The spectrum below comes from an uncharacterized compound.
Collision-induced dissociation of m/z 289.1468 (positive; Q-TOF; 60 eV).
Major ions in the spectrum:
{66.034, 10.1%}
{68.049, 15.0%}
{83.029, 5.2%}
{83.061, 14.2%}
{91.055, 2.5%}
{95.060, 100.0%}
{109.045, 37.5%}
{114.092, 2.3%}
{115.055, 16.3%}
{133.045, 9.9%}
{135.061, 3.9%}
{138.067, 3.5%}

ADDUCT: [M+H]+
FORMULA: C15H17FN4O
SMILES: Cc1n[nH]cc1CNC(=O)NC1CC1c1cccc(F)c1
